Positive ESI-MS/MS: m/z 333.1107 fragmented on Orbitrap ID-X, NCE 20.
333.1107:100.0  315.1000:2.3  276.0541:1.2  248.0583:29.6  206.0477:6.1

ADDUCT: [M+H]+
FORMULA: C16H17ClN4O2
FRAGMENTS: 248.0583 C12H11ClN3O+, 206.0477 C10H9ClN3+
SMILES: O=C(NC1CC1)C1CN(c2cnc3cc(Cl)ccc3n2)CCO1
